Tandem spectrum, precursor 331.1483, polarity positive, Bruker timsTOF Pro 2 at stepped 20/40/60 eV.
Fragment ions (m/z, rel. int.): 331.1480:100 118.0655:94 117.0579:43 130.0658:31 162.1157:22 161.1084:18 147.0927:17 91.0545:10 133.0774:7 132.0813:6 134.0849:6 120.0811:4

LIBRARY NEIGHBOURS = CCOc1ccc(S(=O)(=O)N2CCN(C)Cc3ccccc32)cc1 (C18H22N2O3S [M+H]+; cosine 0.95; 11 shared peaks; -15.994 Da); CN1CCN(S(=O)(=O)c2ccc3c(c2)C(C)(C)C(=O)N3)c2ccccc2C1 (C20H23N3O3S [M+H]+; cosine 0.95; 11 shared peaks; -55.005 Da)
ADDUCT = [M+H]+
NEUTRAL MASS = 330.1402
FORMULA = C18H22N2O2S
FRAGMENTS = 162.1157 C10H14N2+; 161.1084 C10H13N2+; 147.0927 C9H11N2+; 133.0774 C8H9N2+; 130.0658 C9H8N+; 118.0655 C8H8N+; 117.0579 C8H7N+; 91.0545 C7H7+
SMILES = c1cccc(CC)c1S(=O)(=O)N1CCN(C)Cc2ccccc21
